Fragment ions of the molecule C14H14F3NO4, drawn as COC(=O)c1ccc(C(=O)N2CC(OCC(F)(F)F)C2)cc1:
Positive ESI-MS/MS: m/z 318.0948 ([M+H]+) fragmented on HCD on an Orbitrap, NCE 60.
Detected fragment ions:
#peak_mz	rel. int.	Annotation
163.0389	100	C9H7O3+
135.0440	49	C8H7O2+
103.0176	33	C7H3O+
153.0546	18
56.0128	12	C2H2NO+
116.0493	10	C8H6N+
91.0540	9	C7H7+
111.0439	9
120.0205	8	C7H4O2+
95.0489	8	C6H7O+
113.0207	6	C3H4F3O+
125.0595	5
